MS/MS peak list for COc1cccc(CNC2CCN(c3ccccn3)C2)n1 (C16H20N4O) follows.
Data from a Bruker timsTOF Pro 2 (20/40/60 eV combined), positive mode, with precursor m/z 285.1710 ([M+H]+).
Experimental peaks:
78.0345;28%
92.0503;2%
95.0610;3%
105.0466;4%
107.0610;14%
118.0658;3%
119.0609;31%
121.0763;4%
122.0605;9%
130.0654;4%
131.0614;11%
132.0685;20%
145.0764;9%
147.0920;91%
257.1404;3%
285.1715;100%
CCS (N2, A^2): 161.8
